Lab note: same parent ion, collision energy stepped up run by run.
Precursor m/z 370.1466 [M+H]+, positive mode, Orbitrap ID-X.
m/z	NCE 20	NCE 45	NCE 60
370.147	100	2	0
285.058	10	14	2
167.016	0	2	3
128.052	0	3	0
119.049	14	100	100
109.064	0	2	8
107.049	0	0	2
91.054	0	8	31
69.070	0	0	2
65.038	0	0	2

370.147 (C21H24NO3S+) rules the low-energy spectrum, and 119.049 (C8H7O+) rules the high-energy one.
- Annotate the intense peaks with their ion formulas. 285.058 C16H13O3S+; 119.049 C8H7O+; 91.054 C7H7+
- Which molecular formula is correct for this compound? C21H23NO3S
- Putative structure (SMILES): c1cc(OC)c(OC(=O)c2cccc(C)c2)cc1C(=S)N1CCCCC1
